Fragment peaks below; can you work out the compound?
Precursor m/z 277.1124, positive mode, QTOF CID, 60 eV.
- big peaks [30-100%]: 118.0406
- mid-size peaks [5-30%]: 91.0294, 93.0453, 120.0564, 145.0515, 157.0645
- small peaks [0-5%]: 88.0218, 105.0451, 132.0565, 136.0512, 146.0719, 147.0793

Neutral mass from [M+H]+: 277.1124 - 1.0073 = 276.1051 Da.
Taking C13H16N4OS from the 25 candidates at 10 ppm (+2.3 ppm error, RDBE 8).
Top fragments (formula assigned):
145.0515 C7H5N4+, loss of C6H12OS
120.0564 C6H6N3+, loss of C7H11NOS
118.0406 C6H4N3+, loss of C7H13NOS
88.0218 C3H6NS+, loss of C10H11N3O
Everything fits 4-{imidazo[1,2-a]pyrazine-8-carbonyl}-2,2-dimethylthiomorpholine, C13H16N4OS, SMILES CC1(C)CN(C(=O)c2nccn3ccnc23)CCS1.
